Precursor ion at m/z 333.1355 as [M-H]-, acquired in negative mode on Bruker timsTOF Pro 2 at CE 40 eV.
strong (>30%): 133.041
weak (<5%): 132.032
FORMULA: C19H18N4O2
FRAGMENTS: 133.041 C7H5N2O-
SMILES: O=C1CC(Nc2nc3ccccc3o2)C(c2cccnc2)N1C1CC1
NAME: (4R,5S)-4-[(1,3-benzoxazol-2-yl)amino]-1-cyclopropyl-5-(pyridin-3-yl)pyrrolidin-2-one
